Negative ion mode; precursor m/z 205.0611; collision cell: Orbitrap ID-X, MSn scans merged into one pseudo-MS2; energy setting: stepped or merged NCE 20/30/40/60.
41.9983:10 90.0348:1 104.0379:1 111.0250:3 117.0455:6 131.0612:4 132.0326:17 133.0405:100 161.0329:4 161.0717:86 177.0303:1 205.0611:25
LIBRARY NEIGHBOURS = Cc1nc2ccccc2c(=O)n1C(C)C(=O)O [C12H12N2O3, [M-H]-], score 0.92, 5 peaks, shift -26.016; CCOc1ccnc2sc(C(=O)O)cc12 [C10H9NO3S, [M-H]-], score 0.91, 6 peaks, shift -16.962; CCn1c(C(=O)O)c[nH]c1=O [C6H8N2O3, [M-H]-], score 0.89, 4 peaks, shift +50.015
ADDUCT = [M-H]-
CANDIDATE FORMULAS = C5H11ClN6O (+0.4 ppm), C5H10F4N2O2 (+2.6 ppm), C8H12F2N2S (-2.7 ppm), C10H10N2O3 (-3.7 ppm), C10H13ClF2 (+4.8 ppm)
FORMULA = C10H10N2O3
RDBE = 7
SMILES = CCn1c(=O)[nH]c2ccc(C(=O)O)cc21
